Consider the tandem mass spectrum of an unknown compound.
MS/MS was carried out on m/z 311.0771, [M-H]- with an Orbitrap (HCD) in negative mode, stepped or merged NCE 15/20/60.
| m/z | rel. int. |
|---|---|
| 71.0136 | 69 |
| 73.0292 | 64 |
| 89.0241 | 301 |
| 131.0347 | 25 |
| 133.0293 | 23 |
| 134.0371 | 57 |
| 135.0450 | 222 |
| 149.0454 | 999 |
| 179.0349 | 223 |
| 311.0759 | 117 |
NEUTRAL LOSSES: C9H6O3 (a caffeoyl unit) to 149.0454
FORMULA: C14H16O8
NP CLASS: Shikimates and Phenylpropanoids > Phenylpropanoids (C6-C3)
GROUPS: carboxylic acid; ester; phenol; alcohol; benzene ring
SMILES: CC(O)(C(=O)O)C(O)COC(=O)C=Cc1ccc(O)c(O)c1
NAME: 4-[(E)-3-(3,4-dihydroxyphenyl)prop-2-enoyl]oxy-2,3-dihydroxy-2-methylbutanoic acid
REPORTED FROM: Bidens pilosa
